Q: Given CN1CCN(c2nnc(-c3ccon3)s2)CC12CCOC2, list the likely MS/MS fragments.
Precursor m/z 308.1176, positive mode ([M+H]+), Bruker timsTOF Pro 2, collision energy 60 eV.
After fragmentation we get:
ms2 <- data.frame(productMz = c(195.034, 151.992, 109.076, 95.025, 94.017, 86.007, 83.050, 71.991),
  abundance = c(483, 658, 322, 536, 352, 468, 999, 420),
  assignment = c("C7H7N4OS+", "C5H2N3OS+", "C6H9N2+", NA, NA, NA, "C5H7O+", NA))
